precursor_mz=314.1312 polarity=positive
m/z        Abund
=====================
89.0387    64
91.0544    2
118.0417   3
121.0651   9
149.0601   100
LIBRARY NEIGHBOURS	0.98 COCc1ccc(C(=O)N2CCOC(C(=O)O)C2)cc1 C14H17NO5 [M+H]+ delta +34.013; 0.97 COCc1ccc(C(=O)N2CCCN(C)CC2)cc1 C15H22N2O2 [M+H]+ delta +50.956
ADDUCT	[M+H]+
FORMULA	C17H16FN3O2
FRAGMENTS	149.0601 C9H9O2+, 121.0651 C8H9O+, 89.0387 C7H5+
RDBE	11
SMILES	COCc1ccc(C(=O)NCc2nc3cc(F)ccc3[nH]2)cc1
INSTRUMENT	Bruker timsTOF Pro 2
COLLISION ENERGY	40 eV
CCS	180.1
